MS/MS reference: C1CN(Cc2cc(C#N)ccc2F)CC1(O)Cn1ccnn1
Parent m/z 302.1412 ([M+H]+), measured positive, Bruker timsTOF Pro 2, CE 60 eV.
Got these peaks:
70.040; 54
83.030; 27
107.030; 388
108.024; 39
128.050; 24
134.040; 1000
